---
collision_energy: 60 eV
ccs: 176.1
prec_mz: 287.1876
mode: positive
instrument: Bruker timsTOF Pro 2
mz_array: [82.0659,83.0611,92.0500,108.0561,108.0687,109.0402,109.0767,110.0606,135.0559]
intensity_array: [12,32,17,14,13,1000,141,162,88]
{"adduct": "[M+H]+", "formula": "C16H22N4O", "smiles": "CCC(CC)n1nc(C(=O)Nc2ccnc(C)c2)cc1C"}
